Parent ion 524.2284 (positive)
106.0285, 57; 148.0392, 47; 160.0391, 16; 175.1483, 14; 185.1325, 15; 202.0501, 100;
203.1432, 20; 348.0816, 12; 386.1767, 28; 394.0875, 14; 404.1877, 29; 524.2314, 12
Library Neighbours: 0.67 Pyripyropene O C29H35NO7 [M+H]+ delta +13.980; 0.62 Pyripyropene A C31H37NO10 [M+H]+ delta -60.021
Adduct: [M+H-H2O]+
Formula: C29H35NO9
Fragments: 404.1877 C25H26NO4+, 386.1767 C25H24NO3+, 203.1432 C14H19O+, 202.0501 C11H8NO3+, 160.0391 C9H6NO2+
Rdbe: 13
Class: Steroid lactones
Groups: ester, alcohol, pyridine
Name: 7-deacetylpyripyropene A
Smiles: CC(=O)OCC1(C)C(OC(C)=O)CCC2(C)C1CC(O)C1(C)Oc3cc(-c4cccnc4)oc(=O)c3C(O)C21
Reported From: Neosartorya pseudofischeri, Aspergillus fumigatus and 1 more
Instrument: Orbitrap ID-X
Collision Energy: merged NCE 20/30/60
